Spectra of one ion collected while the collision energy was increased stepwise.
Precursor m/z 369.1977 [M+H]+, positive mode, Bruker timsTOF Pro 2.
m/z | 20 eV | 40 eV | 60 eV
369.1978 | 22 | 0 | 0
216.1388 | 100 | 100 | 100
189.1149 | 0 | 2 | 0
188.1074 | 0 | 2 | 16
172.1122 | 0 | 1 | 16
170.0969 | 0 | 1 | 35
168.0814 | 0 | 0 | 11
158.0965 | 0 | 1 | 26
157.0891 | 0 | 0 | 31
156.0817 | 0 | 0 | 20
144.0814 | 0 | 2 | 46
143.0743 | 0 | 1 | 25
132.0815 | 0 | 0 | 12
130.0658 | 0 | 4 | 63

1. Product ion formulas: 216.1388 C14H18NO+; 188.1074 C12H14NO+; 172.1122 C12H14N+; 170.0969 C12H12N+; 168.0814 C9H11FNO+; 158.0965 C11H12N+; 157.0891 C11H11N+
2. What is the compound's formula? C22H25FN2O2
3. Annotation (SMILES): CC(C(=O)NCc1ccccc1F)N1CC2(CCOCC2)c2ccccc21
4. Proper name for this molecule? 2-{1,2-dihydrospiro[indole-3,4'-oxan]-1-yl}-N-[(2-fluorophenyl)methyl]propanamide
